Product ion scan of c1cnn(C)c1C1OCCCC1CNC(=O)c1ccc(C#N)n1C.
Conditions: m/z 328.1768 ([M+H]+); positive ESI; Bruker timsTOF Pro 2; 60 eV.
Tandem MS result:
LARGE [above 30% of base peak] at m/z 133.0400 [C7H5N2O+].
MEDIUM [5-30%] at m/z 78.0337 [C5H4N+],94.0652 [C6H8N+],95.0607 [C5H7N2+],105.0451 [C6H5N2+],121.0763 [C7H9N2+],122.0840 [C7H10N2+],167.1180 [C9H15N2O+].
Collision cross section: 182.2
